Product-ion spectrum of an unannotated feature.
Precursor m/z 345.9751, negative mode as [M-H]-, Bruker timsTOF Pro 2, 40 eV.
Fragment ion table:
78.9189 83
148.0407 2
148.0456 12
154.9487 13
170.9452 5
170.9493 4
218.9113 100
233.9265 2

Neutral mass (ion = [M-H]-): 345.9751 + 1.0073 = 346.9824 Da.
Allowing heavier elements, C12H14BrNO4S fits at -0.9 ppm (RDBE 6).
Reading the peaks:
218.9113 C6H4BrO2S-, loss of C6H9NO2
170.9452 C6H4BrO-, loss of C6H9NO3S
154.9487 C6H4Br-, loss of C6H9NO4S
148.0456 C5H10NO2S-, loss of C7H3BrO2
78.9189 Br-, loss of C12H13NO4S; bromide
The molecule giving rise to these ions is c1c(Br)ccc(C(=O)O)c1S(=O)(=O)N1CCC(C)C1 (C12H14BrNO4S).
